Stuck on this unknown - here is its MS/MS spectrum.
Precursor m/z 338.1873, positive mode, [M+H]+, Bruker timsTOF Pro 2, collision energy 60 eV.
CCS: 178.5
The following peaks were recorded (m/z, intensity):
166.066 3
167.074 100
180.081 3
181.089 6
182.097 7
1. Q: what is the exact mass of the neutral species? 337.1790
2. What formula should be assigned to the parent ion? C20H24N3O2+
3. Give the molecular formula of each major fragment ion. 182.097 C13H12N+; 181.089 C13H11N+; 167.074 C12H9N+
4. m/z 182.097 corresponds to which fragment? C13H12N+
5. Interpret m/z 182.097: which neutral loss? C7H12N2O2
6. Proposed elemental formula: C20H23N3O2
7. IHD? 11
8. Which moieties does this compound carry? amide, benzene ring, pyridine
9. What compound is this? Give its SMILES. CC(=O)N1CC(C(=O)N(C)C(c2ccc(C)cc2)c2ccccn2)C1
